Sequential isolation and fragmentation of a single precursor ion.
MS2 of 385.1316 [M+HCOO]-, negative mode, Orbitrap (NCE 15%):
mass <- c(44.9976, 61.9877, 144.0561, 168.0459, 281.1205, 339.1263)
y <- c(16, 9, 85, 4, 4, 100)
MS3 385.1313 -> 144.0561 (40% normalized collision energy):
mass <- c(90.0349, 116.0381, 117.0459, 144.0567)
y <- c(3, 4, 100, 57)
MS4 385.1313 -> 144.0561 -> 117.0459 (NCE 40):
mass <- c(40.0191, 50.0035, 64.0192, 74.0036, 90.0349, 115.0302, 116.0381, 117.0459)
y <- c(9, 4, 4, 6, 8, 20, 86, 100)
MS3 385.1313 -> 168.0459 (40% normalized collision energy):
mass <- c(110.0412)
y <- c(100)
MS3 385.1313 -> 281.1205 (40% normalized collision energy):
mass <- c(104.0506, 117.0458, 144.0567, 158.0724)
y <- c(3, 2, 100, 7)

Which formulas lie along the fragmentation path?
C19H18FN4O4- -(C11H12FNO4)-> C8H6N3- -(CHN)-> C7H5N2-
1. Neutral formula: C18H17FN4O2
2. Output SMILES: O=C(COc1ccc(F)cc1)NCCn1cc(-c2ccncc2)cn1
